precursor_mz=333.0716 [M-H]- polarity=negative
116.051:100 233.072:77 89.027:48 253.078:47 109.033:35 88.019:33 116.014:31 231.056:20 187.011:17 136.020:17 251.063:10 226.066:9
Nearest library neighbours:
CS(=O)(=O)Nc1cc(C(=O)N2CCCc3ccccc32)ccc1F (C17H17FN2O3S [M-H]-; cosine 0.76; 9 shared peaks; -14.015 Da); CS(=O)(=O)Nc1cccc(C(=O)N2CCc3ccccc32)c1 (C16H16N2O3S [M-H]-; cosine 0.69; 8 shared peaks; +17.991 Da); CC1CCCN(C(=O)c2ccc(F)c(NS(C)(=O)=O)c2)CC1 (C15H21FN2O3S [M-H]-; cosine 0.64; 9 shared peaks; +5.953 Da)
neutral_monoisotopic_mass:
334.0787
Formula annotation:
C16H15FN2O3S
Putative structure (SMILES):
CS(=O)(=O)Nc1cc(C(=O)N2CCc3ccccc32)ccc1F
Instrument:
Bruker timsTOF Pro 2
Energy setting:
60 eV
Collision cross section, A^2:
177.7
